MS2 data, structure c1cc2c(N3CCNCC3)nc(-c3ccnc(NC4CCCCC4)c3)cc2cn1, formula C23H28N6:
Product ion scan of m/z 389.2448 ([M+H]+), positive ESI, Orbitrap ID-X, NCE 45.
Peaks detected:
strong (>30%): 264.1244 [C15H14N5+] 307.1669 [C17H19N6+]
medium (5-30%): 55.0542 [C4H7+] 70.0650 [C4H8N+] 83.0854 [C6H11+] 238.1088 389.2453 [C23H29N6+]
weak (<5%): 290.1404 [C17H16N5+]
